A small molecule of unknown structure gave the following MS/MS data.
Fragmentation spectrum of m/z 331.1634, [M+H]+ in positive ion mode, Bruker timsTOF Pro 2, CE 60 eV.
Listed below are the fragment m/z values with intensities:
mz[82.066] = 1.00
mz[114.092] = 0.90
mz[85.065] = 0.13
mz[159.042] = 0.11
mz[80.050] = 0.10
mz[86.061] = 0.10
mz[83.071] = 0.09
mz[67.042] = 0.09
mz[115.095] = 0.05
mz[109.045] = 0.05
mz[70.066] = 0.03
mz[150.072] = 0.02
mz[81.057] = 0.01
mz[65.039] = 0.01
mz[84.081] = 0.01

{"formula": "C16H21F3N2O2", "name": "2-(methoxymethyl)-N-methyl-N-{[2-(trifluoromethyl)phenyl]methyl}pyrrolidine-2-carboxamide", "smiles": "N(C)(Cc1ccccc1C(F)(F)F)C(=O)C1(COC)CCCN1"}
